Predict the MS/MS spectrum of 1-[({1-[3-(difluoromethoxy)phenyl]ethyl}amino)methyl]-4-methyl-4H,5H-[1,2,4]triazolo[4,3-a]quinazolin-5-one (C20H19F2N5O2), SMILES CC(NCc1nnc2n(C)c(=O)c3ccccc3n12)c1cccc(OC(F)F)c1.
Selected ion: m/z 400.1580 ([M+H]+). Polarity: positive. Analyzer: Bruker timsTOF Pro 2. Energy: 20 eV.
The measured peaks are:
Abundant (above 30% of base peak): [201.078, 213.078, 230.104, 400.158]
Less abundant (5-30%): [171.063, 200.089, 380.152]
CCS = 180.1
